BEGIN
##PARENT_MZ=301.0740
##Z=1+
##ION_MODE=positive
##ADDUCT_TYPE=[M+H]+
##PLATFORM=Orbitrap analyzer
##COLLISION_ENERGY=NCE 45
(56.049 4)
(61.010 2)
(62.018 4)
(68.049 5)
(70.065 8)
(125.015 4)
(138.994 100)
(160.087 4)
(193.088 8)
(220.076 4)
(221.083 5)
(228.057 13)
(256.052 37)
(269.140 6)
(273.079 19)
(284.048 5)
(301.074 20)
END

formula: C16H13ClN2O2
groups: aniline nitrogen; nitrile; benzene ring; pyrrolidine; aryl chloride
smiles: N#Cc1c(N2CCCC2)cc(-c2ccc(Cl)cc2)oc1=O
